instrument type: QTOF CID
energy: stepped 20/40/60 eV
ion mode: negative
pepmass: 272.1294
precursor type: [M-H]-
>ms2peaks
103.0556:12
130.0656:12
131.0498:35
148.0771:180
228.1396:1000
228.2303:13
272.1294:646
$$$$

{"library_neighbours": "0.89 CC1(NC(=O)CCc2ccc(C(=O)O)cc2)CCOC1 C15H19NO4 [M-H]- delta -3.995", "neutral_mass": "273.1365", "formula": "C16H19NO3", "neutral_losses": "CO2 (carbon dioxide) to 228.1396", "groups": "carboxylic acid, amide, benzene ring", "smiles": "c1(CCC(=O)NCC2CC=CC2)ccc(C(=O)O)cc1"}
